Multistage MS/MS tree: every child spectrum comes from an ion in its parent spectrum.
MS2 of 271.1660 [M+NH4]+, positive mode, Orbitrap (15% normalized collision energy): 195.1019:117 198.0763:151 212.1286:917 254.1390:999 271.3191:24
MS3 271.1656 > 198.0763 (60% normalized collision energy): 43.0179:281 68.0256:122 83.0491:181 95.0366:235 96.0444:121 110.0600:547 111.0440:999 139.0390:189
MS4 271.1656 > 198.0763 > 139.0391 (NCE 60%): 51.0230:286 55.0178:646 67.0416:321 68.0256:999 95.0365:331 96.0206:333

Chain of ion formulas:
C13H23N2O4+ -(C4H11N)-> C9H12NO4+ -(C2H5NO)-> C7H7O3+
Which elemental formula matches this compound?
C13H19NO4
Into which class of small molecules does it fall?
Pyrans / Pyranones and derivatives
Identified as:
Campyrone A
Translate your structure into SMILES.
CCC(C)C(NC(C)=O)c1cc(OC)cc(=O)o1
Occurrence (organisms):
Aspergillus niger
